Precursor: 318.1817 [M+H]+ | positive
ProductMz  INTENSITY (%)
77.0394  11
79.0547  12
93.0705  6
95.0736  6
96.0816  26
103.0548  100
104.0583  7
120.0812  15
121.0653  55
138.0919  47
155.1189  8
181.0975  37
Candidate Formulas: C17H23N3O3 (+1.5 ppm), C14H24FN3O4 (-2.1 ppm), C13H27F3NO2P (+4.0 ppm); 23 CHNOPSFCl formulas within 10 ppm
Formula: C17H23N3O3
Groups: alcohol; urea; benzene ring
Smiles: Cc1noc(C)c1C(C)CNC(=O)NC(CO)c1ccccc1
Instrument: Bruker timsTOF Pro 2
Collision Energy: 40 eV
Ccs: 168.8
